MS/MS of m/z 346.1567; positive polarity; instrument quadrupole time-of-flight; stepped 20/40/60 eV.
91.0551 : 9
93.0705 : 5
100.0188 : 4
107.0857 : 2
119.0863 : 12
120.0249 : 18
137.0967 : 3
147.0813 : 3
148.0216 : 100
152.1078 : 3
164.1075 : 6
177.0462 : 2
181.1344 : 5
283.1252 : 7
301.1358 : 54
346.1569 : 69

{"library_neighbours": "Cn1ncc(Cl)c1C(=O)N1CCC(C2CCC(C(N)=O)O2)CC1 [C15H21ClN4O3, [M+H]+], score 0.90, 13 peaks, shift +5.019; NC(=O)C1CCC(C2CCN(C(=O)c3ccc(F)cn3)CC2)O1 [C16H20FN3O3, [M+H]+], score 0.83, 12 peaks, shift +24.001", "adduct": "[M+H]+", "formula": "C18H20FN3O3", "smiles": "C1(C2CCN(C(=O)c3ccc(F)c(C#N)c3)CC2)CCC(C(N)=O)O1", "name": "(2R,5S)-5-[1-(3-cyano-4-fluorobenzoyl)piperidin-4-yl]oxolane-2-carboxamide"}
